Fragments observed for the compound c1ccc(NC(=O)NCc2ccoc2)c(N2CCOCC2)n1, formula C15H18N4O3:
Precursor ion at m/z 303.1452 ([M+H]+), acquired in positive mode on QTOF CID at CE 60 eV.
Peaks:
S, 30-100% | 81.0335 [C5H5O+], 93.0446 [C5H5N2+], 120.0560 [C6H6N3+], 134.0716 [C7H8N3+]
M, 5-30% | 78.0337 [C5H4N+], 91.0292 [C5H3N2+], 107.0603 [C6H7N2+], 119.0240 [C6H3N2O+], 119.0605 [C7H7N2+], 136.0509 [C6H6N3O+], 136.0871 [C7H10N3+], 162.0663 [C8H8N3O+]
